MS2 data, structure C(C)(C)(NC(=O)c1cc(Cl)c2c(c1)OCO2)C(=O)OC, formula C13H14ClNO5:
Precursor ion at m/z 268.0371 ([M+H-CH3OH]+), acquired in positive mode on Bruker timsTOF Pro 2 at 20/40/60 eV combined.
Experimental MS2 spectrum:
72.9836	7
99.0006	29	C5H4Cl+
154.9900	26	C7H4ClO2+
182.9851	100	C8H4ClO3+
240.0443	3	C11H11ClNO3+
